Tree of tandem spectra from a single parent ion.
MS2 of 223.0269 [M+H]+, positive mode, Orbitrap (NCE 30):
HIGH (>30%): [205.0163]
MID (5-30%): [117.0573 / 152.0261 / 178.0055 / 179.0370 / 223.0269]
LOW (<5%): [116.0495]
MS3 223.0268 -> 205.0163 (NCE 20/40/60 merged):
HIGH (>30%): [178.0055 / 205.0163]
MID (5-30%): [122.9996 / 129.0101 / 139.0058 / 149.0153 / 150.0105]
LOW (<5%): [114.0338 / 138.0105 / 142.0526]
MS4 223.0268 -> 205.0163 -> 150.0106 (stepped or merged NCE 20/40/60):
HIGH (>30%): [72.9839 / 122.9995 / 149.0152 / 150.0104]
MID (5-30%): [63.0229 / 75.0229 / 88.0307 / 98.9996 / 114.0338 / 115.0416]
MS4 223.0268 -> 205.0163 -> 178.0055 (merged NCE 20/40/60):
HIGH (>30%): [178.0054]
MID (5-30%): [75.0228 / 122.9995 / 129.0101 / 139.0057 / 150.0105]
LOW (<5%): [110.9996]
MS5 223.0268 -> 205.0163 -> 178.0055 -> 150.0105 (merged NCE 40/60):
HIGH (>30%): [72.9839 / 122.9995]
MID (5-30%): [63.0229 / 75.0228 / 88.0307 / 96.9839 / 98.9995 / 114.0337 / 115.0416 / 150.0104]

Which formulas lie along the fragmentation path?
C10H8ClN2O2+ -(H2O)-> C10H6ClN2O+ -(C2HNO)-> C8H5ClN+
C10H8ClN2O2+ -(H2O)-> C10H6ClN2O+ -(CHN)-> C9H5ClNO+ -(CO)-> C8H5ClN+
Molecular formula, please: C10H7ClN2O2. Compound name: 5-(2-chlorophenyl)-1H-pyrazole-4-carboxylic acid. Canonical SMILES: c1(-c2ccccc2Cl)[nH]ncc1C(=O)O.
